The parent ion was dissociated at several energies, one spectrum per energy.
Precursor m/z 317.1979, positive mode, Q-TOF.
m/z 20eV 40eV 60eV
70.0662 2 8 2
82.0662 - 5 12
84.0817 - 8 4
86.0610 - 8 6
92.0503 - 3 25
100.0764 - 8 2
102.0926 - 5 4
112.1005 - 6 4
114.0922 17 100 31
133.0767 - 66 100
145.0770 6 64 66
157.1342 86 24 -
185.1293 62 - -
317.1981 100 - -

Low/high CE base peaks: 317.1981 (C17H25N4O2+) / 133.0767 (C8H9N2+).
What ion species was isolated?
[M+H]+
What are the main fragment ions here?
185.1293 C9H17N2O2+, 157.1342 C8H17N2O+, 145.0770 C9H9N2+, 133.0767 C8H9N2+, 114.0922 C6H12NO+, 92.0503 C6H6N+, 82.0662 C5H8N+
Chemical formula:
C17H24N4O2
SMILES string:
COCCN1CCCN(Cc2cnc3ccc(C)cn23)CC1=O
Substance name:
1-(2-methoxyethyl)-4-({6-methylimidazo[1,2-a]pyridin-3-yl}methyl)-1,4-diazepan-2-one
